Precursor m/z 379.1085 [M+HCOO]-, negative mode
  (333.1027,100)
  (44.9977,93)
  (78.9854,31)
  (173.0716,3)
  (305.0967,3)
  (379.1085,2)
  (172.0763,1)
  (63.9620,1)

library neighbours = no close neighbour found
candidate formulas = C10H21F2N2O6P (-0.7 ppm), C15H18N4O3S (+1.0 ppm), C12H25ClFO5P (-2.8 ppm); 40 CHNOPSFCl formulas within 5 ppm
formula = C15H18N4O3S
neutral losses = CH2O2 (formic acid from the adduct) to 333.1027
smiles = c1(-c2ccccc2)cn(CC(=O)N2CCC(S(C)(=O)=O)C2)nn1
instrument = Orbitrap ID-X
collision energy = NCE 15
